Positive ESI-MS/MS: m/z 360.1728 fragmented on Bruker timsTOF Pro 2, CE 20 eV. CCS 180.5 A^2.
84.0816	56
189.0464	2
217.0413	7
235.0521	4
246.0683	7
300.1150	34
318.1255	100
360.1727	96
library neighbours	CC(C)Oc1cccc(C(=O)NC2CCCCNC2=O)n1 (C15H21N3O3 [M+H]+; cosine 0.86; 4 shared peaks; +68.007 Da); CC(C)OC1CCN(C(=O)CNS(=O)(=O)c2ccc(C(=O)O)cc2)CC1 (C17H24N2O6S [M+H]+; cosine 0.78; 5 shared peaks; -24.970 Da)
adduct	[M+H]+
formula	C19H22FN3O3
diagnostic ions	84.0816 = tetrahydropyridinium (piperidine type)
smiles	CC(C)OC1CCCN(C(=O)c2nn(-c3ccc(F)cc3)ccc2=O)C1
